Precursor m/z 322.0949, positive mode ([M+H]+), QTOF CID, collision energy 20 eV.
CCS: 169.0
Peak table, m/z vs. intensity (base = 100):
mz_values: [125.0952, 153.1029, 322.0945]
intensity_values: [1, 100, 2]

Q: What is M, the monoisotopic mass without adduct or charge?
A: 321.0871
Q: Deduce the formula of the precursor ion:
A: C11H15F3N5OS+
Q: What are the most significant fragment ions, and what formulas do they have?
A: 153.1029 C8H13N2O+
Q: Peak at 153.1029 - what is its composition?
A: C8H13N2O+
Q: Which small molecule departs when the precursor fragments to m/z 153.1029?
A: C3H2F3N3S
Q: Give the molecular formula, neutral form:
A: C11H14F3N5OS
Q: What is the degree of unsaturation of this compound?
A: 6
Q: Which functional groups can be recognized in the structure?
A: methoxy, pyrazole, trifluoromethyl
Q: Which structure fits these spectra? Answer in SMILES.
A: FC(F)(F)c1nnc(NCc2c(CC)nn(C)c2OC)s1
